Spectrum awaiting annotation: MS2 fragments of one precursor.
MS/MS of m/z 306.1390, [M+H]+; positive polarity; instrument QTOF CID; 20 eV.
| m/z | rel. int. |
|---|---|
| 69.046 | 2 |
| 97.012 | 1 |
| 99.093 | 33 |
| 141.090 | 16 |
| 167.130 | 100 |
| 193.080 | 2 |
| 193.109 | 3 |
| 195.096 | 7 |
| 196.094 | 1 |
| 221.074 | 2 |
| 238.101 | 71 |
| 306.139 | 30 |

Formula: C14H19N5OS
Smiles: c1cnc(C2CN(C(=O)NCc3ccsc3)CCN2C)[nH]1
